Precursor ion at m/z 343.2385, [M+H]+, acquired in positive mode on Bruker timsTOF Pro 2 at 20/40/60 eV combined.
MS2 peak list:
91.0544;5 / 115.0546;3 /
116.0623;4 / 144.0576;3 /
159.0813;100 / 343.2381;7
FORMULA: C21H30N2O2
SMILES: Cc1cc2cc(CNC3CCN(CC4CCOC4)CC3)oc2cc1C
